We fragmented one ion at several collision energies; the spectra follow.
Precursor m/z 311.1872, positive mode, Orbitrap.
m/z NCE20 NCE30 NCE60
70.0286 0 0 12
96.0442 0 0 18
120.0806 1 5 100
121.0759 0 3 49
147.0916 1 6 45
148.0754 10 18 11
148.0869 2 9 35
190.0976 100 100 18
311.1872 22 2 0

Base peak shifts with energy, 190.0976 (C10H12N3O+) first, then 120.0806 (C8H10N+) at the top of the ramp.
{"adduct": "[M+H]+", "fragments": "190.0976 C10H12N3O+, 148.0869 C8H10N3+, 148.0754 C9H10NO+, 147.0916 C9H11N2+, 121.0759 C7H9N2+, 120.0806 C8H10N+, 96.0442 C5H6NO+, 70.0286 C3H4NO+", "formula": "C18H22N4O", "smiles": "c1(N2CCN(C(=O)N(C)c3ccc(C)cc3)CC2)ccccn1", "name": "N-methyl-N-(4-methylphenyl)-4-(pyridin-2-yl)piperazine-1-carboxamide"}
